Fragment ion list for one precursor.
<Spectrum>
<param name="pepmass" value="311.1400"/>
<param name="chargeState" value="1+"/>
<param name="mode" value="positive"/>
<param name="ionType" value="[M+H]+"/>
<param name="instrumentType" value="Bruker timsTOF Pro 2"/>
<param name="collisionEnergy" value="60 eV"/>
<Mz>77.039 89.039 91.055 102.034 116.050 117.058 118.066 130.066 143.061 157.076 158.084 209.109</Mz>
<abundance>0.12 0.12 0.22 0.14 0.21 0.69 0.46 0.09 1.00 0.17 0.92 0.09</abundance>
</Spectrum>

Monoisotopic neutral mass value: 310.1317
Major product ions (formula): 158.084 C10H10N2+; 143.061 C9H7N2+; 91.055 C7H7+
Identify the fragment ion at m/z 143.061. C9H7N2+
Determine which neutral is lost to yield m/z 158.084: C8H9O3
Anything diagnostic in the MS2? 77.039 = phenyl
Elemental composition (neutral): C18H18N2O3
Index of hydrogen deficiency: 11
List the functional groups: alcohol, benzene ring, pyrimidine
Name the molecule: 2-{4-[(4-methylquinazolin-2-yl)methoxy]phenoxy}ethan-1-ol
Suggested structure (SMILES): Cc1nc(COc2ccc(OCCO)cc2)nc2ccccc12
